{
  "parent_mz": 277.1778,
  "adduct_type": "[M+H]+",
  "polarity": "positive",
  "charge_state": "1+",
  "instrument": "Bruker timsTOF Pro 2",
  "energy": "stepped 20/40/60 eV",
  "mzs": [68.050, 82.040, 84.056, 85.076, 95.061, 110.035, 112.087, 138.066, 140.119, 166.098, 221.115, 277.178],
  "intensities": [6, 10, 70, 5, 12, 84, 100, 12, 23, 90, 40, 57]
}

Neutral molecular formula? C13H20N6O
Resolved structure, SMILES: CCn1cc(NC(=O)Nc2ccnn2CC(C)C)cn1
